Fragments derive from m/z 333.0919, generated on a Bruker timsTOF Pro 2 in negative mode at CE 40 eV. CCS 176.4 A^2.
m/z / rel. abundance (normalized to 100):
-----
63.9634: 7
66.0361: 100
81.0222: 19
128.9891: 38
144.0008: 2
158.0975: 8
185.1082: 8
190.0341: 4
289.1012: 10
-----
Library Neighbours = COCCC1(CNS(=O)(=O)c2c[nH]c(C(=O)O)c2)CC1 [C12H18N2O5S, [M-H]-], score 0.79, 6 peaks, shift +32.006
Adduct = [M-H]-
Formula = C16H18N2O4S
Fragments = 128.9891 C4H3NO2S-, 81.0222 C4H3NO-, 66.0361 C4H4N-
Smiles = CC1(C)CC(NS(=O)(=O)c2c[nH]c(C(=O)O)c2)c2ccccc21
